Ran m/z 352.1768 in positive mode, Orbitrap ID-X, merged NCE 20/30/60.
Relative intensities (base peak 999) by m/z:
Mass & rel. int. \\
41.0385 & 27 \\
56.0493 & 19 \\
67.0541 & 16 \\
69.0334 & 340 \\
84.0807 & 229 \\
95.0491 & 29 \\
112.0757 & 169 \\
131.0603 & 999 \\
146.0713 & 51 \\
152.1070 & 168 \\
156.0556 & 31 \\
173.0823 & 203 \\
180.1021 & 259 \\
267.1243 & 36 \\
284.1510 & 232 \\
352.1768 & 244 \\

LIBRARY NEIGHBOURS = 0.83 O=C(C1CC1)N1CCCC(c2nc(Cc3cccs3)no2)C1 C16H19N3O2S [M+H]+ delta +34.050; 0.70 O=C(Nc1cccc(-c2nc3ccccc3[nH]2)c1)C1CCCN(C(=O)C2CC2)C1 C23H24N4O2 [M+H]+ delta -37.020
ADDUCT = [M+H]+
FORMULA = C19H21N5O2
PRECURSOR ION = C19H22N5O2+
FRAGMENTS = 284.1510 C15H18N5O+, 173.0823 C9H9N4+, 152.1070 C9H14NO+, 146.0713 C8H8N3+, 131.0603 C8H7N2+, 112.0757 C6H10NO+, 84.0807 C5H10N+, 69.0334 C4H5O+
SMILES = O=C(C1CC1)N1CCCC(c2nc(Cc3ccc4[nH]ncc4c3)no2)C1
